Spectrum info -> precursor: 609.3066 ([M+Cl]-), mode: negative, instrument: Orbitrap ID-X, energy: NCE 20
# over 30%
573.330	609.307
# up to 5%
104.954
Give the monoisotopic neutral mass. 574.3382. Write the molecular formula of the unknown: C33H45F3N2O3. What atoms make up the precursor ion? C33H45ClF3N2O3-. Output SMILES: CC1(C)CCC2(C(=O)NCC(F)(F)F)CCC3(C)C(C(=O)CC4C5(C)C=C(C#N)C(=O)C(C)(C)C5CCC43C)C2C1. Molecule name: CDDO-dhTFEA.
